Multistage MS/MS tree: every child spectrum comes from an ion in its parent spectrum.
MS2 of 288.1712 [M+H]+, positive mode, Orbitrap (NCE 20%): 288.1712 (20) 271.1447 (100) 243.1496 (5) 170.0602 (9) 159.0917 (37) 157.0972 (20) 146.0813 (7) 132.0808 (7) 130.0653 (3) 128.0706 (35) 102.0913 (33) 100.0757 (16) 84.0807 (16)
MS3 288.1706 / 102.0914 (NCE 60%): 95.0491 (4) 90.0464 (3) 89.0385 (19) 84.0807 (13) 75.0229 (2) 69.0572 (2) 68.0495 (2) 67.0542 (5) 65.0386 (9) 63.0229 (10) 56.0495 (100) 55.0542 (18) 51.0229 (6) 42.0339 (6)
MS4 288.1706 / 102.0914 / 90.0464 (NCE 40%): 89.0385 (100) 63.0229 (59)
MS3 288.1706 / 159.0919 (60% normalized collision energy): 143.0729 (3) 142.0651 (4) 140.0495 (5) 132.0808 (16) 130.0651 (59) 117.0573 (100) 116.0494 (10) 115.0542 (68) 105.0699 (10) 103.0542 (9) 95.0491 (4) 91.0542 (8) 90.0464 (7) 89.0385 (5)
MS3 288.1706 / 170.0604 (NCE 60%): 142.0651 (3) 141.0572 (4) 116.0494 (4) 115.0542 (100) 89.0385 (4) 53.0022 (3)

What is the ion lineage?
C16H22N3O2+, minus C11H10N2O gives C5H12NO+
C16H22N3O2+, minus C6H11NO2 gives C10H11N2+
C16H22N3O2+, minus C5H14N2O gives C11H8NO+
Question: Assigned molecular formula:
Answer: C16H21N3O2
Question: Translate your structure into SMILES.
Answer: NC(Cc1c[nH]c2ccccc12)C(=O)N1CCCC(O)C1
